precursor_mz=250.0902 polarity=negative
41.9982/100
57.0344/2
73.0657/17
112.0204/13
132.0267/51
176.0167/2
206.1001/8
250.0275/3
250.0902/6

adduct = [M-H]-
formula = C10H15F2NO4
diagnostic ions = 41.9982 = cyanate
rdbe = 3
groups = carboxylic acid; carbamate
smiles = CC(C)(C)OC(=O)NCC1C(C(=O)O)C1(F)F
instrument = Orbitrap ID-X
collision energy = 20% (normalized)
